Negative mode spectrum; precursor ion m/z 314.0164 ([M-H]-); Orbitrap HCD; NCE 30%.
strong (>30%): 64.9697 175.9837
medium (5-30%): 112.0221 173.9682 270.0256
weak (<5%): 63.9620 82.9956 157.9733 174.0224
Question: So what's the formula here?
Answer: C12H13NO5S2
Question: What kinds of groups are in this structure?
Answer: carboxylic acid, sulfonamide, furan, thiophene
Question: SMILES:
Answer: Cc1oc(C)c(S(=O)(=O)NCc2ccsc2)c1C(=O)O
